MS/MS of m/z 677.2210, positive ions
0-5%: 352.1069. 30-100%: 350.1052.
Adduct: [2M+Na]+. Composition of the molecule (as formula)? C16H17N5OS. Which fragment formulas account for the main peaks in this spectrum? 350.1052 C16H17N5NaOS+. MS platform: Bruker timsTOF Pro 2. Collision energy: stepped 20/40/60 eV. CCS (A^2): 243.5.
